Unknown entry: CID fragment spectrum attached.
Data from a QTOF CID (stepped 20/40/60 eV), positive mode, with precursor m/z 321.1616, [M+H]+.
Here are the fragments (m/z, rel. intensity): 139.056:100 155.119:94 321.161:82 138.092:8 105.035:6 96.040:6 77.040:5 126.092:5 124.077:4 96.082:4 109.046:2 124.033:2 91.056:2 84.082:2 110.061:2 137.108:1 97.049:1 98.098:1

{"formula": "C17H21FN2O3", "name": "(4aR,7aS)-1-[2-(3-fluoro-4-methoxyphenyl)acetyl]-6-methyl-octahydro-1H-pyrrolo[3,4-b]pyridin-5-one", "smiles": "COc1ccc(CC(=O)N2CCCC3C(=O)N(C)CC32)cc1F"}
